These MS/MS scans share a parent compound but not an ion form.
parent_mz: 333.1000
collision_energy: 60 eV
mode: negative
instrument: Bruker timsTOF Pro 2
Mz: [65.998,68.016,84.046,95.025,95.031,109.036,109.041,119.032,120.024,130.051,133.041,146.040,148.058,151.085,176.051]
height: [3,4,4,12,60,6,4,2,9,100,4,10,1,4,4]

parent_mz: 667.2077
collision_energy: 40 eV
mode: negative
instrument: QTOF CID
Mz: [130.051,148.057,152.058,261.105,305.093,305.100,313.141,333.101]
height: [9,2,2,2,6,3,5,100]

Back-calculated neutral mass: 334.1073 from 333.1000 as [M-H]-; 334.1075 from 667.2077 as [2M-H]-.
Write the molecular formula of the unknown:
C15H15FN4O4
Write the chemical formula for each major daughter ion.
from the [M-H]- precursor, 130.051 C5H8NO3-, 95.031 C6H4F-, 95.025 C4H3N2O-, 84.046 C4H6NO-
Best-matching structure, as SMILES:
O=C(O)C1CN(C(=O)c2cn(Cc3cccc(F)c3)nn2)CCO1
Name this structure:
4-{1-[(3-fluorophenyl)methyl]-1H-1,2,3-triazole-4-carbonyl}morpholine-2-carboxylic acid
